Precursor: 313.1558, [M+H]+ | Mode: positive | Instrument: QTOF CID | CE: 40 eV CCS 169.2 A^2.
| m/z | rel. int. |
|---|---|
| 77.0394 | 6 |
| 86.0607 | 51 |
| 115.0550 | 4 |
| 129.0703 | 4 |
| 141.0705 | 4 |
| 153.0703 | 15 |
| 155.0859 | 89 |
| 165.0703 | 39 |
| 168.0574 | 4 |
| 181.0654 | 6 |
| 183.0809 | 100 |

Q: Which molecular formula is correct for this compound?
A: C18H20N2O3
Q: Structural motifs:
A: amide, secondary amine, benzene ring, morpholine
Q: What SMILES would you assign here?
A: O=C(NCc1ccccc1Oc1ccccc1)C1COCCN1
